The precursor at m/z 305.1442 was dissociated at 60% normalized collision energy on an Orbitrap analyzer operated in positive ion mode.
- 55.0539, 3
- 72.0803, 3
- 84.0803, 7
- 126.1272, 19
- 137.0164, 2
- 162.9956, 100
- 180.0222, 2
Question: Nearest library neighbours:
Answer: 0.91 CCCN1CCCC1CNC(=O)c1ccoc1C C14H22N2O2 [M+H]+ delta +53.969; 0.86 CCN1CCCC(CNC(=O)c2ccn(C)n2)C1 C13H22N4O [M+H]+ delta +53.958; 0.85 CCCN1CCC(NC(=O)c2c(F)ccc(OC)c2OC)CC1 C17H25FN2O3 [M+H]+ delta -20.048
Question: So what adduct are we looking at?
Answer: [M+H]+
Question: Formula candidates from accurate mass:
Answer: C12H21FN4O2S (0.0 ppm), C15H26ClO2P (+3.4 ppm), C15H20N4OS (+3.8 ppm), C7H16F4N8O (-4.6 ppm); 16 CHNOPSFCl formulas within 5 ppm
Question: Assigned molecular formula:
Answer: C15H20N4OS
Question: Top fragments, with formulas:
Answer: 162.9956 C7H3N2OS+; 126.1272 C8H16N+; 84.0803 C5H10N+; 72.0803 C4H10N+; 55.0539 C4H7+
Question: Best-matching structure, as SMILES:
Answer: O=C(NCCCCN1CCCC1)c1ccc2nsnc2c1
